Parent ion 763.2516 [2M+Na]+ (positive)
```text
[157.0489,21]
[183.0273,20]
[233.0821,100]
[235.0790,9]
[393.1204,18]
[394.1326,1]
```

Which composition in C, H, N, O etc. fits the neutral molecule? C18H19ClN6O
Assign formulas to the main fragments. 393.1204 C18H19ClN6NaO+; 183.0273 C7H4N4NaO+
Which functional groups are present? aniline nitrogen; urea; benzene ring; pyridine; piperidine; aryl chloride
Suggested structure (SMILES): c1(N2CCCC(NC(=O)Nc3nc4ccccn4n3)C2)ccccc1Cl
Instrument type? Bruker timsTOF Pro 2
Energy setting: 60 eV
Collision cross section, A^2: 283.0
